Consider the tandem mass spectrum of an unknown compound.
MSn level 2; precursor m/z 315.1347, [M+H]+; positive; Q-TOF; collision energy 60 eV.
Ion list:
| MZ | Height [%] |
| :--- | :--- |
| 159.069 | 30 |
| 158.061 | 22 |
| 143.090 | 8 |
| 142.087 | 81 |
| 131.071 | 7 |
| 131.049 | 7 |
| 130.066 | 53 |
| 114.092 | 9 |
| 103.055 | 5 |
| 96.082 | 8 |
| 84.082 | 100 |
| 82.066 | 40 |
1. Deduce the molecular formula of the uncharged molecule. C17H18N2O4
2. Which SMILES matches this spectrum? CC1(C(=O)O)CCN(C(=O)Cn2ccc(=O)c3ccccc32)C1
